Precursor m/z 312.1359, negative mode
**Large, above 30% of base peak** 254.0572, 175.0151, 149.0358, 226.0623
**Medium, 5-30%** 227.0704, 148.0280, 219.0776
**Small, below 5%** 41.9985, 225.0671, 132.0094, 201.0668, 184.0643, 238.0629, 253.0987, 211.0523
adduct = [M-H]-
neutral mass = 313.1426
candidate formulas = C10H25ClN5O2P (-0.8 ppm), C17H19N3O3 (+1.7 ppm), C14H26ClF2NS (-3.4 ppm), C13H23F3NO2P (+4.2 ppm), C12H20ClN7O (+4.4 ppm); 16 CHNOPSFCl formulas within 5 ppm
formula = C17H19N3O3
smiles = COc1cc(NC(=O)c2cccnc2)ccc1NC(=O)C(C)C
instrument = Orbitrap ID-X
collision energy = NCE 60
